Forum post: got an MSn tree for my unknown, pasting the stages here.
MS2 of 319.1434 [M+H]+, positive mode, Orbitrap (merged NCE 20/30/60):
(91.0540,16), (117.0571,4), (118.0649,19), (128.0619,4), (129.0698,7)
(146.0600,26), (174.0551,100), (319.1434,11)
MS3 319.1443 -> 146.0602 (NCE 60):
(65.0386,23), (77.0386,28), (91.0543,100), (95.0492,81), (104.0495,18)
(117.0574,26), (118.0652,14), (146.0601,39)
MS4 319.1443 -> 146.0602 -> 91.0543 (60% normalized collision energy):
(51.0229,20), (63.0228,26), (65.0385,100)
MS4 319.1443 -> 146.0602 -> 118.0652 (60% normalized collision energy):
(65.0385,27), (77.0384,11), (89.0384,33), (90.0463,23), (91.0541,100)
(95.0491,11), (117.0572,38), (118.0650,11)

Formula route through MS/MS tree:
C20H19N2O2+ -(C11H11NO)-> C9H8NO+ -(C2HNO)-> C7H7+
C20H19N2O2+ -(C11H11NO)-> C9H8NO+ -(CO)-> C8H8N+
Formula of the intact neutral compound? C20H18N2O2. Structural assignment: COc1c(C(=O)N2CC=C(c3ccccc3)C2)[nH]c2ccccc12.
